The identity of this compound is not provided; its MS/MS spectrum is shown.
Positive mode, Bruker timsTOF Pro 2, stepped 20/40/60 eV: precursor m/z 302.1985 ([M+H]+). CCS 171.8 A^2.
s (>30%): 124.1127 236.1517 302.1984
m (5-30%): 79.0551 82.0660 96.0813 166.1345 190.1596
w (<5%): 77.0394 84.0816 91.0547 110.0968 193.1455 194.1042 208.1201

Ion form [M+H]+; neutral M computed as 302.1985 - 1.0073 = 301.1912.
Even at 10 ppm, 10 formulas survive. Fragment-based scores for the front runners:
C13H24FN5O2 -0.6 ppm, 62%
C14H28N3O2P -2.3 ppm, 98%
C16H23N5O +3.2 ppm, 100%
C16H31NS2 +4.8 ppm, 90%
C15H27NO5 +7.6 ppm, 90%
On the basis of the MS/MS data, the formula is C16H23N5O (+3.2 ppm; 8 rings and double bonds).
Fragment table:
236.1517 C11H18N5O+, loss of C5H6
124.1127 C8H14N+, loss of C8H10N4O
96.0813 C6H10N+, loss of C10H14N4O
82.0660 C5H8N+, loss of C11H16N4O
79.0551 C6H7+, loss of C10H17N5O
These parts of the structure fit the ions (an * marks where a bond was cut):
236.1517 *CC(*)CN1CCCC(n2cnc(C(N)=O)n2)C1
96.0813 *CN1CCCC(*)C1
82.0660 *C1CCCN(*)C1
79.0551 *CC1C=CC(*)C1
Conclusion: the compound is NC(=O)c1ncn(C2CCCN(CC3CC4C=CC3C4)C2)n1, formula C16H23N5O.
